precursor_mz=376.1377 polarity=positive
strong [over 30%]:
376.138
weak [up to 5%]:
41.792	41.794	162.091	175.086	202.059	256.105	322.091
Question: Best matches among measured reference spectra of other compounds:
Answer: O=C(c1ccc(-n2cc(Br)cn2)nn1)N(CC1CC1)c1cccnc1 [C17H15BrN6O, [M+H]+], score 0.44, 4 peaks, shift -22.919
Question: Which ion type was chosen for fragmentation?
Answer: [M+H]+
Question: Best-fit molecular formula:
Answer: C18H16F3N5O
Question: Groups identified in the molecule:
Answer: amide; pyridine; imidazole; trifluoromethyl
Question: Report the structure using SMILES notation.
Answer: Cn1c(C(F)(F)F)nc2cncc(C(=O)N(CC3CC3)c3cccnc3)c21
Question: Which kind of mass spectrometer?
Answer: Orbitrap ID-X
Question: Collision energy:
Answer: NCE 20%
